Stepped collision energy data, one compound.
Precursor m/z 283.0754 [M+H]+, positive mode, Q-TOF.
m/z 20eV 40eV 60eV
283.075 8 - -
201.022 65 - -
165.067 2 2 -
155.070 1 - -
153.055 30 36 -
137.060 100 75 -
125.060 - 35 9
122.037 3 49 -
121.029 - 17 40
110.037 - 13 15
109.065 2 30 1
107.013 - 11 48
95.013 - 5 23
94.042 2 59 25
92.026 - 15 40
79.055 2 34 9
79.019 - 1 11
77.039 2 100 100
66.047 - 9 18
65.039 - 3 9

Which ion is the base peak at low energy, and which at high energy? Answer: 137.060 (C8H9O2+) and 77.039 (C6H5+), respectively.
{"fragments": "201.022 C8H9O4S+, 137.060 C8H9O2+, 125.060 C7H9O2+, 122.037 C7H6O2+, 121.029 C7H5O2+, 109.065 C7H9O+, 94.042 C6H6O+, 92.026 C6H4O+", "formula": "C12H14N2O4S", "smiles": "COc1ccc(S(=O)(=O)n2cnc(C)c2)cc1OC", "name": "1-(3,4-dimethoxybenzenesulfonyl)-4-methyl-1H-imidazole"}
